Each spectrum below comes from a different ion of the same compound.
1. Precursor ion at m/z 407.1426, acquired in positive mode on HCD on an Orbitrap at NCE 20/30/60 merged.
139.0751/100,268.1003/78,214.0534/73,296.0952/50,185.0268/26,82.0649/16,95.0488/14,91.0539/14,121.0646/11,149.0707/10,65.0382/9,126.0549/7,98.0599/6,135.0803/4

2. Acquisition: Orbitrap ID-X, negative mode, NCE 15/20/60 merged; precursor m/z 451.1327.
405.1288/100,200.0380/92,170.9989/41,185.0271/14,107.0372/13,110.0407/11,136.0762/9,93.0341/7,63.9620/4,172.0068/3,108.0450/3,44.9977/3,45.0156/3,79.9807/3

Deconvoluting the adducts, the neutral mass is 406.1353 from 407.1426 as [M+H]+; 406.1345 from 451.1327 as [M+HCOO]-.
- Neutral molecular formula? C20H23FN2O4S
- Assign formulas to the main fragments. from the [M+HCOO]- precursor, 405.1288 C20H22FN2O4S-; 200.0380 C8H10NO3S-; 185.0271 C8H9O3S-; 170.9989 C6H5NO3S-; 107.0372 C6H5NO-
- Best-matching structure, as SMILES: CCOc1cccc(S(=O)(=O)N2CCC(C(=O)Nc3ccc(F)cc3)CC2)c1
